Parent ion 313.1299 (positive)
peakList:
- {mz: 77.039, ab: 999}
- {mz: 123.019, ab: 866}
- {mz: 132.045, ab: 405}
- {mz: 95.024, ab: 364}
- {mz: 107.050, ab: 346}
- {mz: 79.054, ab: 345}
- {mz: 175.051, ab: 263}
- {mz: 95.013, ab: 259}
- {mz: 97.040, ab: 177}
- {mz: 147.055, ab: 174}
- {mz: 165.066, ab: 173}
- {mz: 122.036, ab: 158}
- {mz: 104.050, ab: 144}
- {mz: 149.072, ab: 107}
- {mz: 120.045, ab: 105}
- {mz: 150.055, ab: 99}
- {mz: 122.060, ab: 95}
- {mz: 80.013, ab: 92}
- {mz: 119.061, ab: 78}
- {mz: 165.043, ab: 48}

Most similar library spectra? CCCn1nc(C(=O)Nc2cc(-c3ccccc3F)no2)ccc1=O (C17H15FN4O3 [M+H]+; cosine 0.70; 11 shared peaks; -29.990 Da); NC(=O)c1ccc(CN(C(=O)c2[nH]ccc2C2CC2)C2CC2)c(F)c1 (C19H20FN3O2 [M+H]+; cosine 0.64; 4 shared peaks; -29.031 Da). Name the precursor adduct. [M+H]+. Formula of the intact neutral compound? C16H16N4O3. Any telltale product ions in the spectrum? 77.039 = phenyl. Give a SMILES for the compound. CCCn1nc(-c2nc(COc3ccccc3)no2)ccc1=O. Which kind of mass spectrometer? Bruker timsTOF Pro 2. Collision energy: 40 eV. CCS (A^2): 184.2.
